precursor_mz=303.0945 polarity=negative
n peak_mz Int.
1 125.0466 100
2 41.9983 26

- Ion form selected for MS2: [M+HCOO]-
- Which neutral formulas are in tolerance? C9H14N4O5 (-0.5 ppm), C11H21Cl2FO (+3.7 ppm), C10H15FN4OS (+4.8 ppm); 12 CHNOPSFCl formulas within 5 ppm
- Which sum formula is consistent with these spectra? C9H14N4O5
- Fragment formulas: 125.0466 C4H5N4O-; 41.9983 CNO-
- m/z 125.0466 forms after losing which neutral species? C6H10O6
- Chemical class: Nucleosides, nucleotides, and analogues / Imidazole ribonucleosides and ribonucleotides
- Which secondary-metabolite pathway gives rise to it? Carbohydrates > Nucleosides
- Please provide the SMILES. NC(=O)c1ncn(C2OC(CO)C(O)C2O)c1N
- Name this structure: Acadesine
- Instrument: Orbitrap ID-X, MSn scans merged into one pseudo-MS2
- Which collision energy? stepped or merged NCE 20/30/40/60
